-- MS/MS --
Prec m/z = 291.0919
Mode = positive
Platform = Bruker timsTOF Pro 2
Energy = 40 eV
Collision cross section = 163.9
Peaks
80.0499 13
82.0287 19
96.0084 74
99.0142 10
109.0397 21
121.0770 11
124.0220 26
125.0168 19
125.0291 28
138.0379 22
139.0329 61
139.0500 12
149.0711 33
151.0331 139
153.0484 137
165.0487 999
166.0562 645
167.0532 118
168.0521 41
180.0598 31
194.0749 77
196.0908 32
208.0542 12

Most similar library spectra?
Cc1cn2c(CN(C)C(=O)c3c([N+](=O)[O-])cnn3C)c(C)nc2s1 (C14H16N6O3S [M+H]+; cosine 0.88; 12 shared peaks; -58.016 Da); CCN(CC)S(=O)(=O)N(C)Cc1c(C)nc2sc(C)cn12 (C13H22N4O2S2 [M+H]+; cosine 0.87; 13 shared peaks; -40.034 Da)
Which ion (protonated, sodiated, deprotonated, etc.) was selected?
[M+H]+
From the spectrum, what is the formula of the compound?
C13H14N4O2S
Going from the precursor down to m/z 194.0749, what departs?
C4H3NO2
What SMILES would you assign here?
Cc1cn2c(CN(C)C(=O)c3ccon3)c(C)nc2s1
What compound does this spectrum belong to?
N-({2,6-dimethylimidazo[2,1-b][1,3]thiazol-5-yl}methyl)-N-methyl-1,2-oxazole-3-carboxamide
